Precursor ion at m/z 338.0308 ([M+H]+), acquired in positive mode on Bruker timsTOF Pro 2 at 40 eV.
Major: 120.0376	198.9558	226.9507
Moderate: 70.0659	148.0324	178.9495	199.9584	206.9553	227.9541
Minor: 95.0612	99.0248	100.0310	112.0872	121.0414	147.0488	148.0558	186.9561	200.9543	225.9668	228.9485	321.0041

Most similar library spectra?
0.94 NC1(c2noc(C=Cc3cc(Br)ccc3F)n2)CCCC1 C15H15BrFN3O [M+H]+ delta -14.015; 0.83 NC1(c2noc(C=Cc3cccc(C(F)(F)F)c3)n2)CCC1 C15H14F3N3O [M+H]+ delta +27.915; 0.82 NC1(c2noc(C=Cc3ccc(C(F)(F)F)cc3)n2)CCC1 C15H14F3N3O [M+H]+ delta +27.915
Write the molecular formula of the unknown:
C14H13BrFN3O
Substructures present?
primary amine; benzene ring; aryl fluoride; aryl bromide
Report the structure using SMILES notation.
NC1(c2noc(C=Cc3cc(Br)ccc3F)n2)CCC1
